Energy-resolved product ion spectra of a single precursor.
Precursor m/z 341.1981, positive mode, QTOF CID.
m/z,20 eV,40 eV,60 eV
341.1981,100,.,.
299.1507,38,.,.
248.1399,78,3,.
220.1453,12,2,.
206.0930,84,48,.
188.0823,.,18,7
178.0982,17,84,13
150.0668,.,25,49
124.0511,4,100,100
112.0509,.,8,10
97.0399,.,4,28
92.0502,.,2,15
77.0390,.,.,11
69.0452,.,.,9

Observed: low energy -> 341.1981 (C19H25N4O2+) base peak; high energy -> 124.0511 (C5H6N3O+) base peak.
Adduct	[M+H]+
Fragments	299.1507 C16H19N4O2+, 248.1399 C13H18N3O2+, 220.1453 C12H18N3O+, 206.0930 C10H12N3O2+, 188.0823 C10H10N3O+, 178.0982 C9H12N3O+, 150.0668 C7H8N3O+, 124.0511 C5H6N3O+
Formula	C19H24N4O2
Smiles	CC(C)Oc1nccnc1N1CCC(C(=O)Nc2ccccc2)CC1
Name	N-phenyl-1-[3-(propan-2-yloxy)pyrazin-2-yl]piperidine-4-carboxamide
